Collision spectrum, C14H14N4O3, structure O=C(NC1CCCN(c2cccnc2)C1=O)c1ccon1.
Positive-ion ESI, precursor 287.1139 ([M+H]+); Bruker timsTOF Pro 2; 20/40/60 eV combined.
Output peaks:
287.1148 100 C14H15N4O3+
147.0919 48 C9H11N2+
218.0935 22 C11H12N3O2+
107.0611 13 C6H7N2+
175.0878 10 C10H11N2O+
119.0613 8 C7H7N2+
96.0451 7 C5H6NO+
120.0691 5 C7H8N2+
CCS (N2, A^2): 167.6
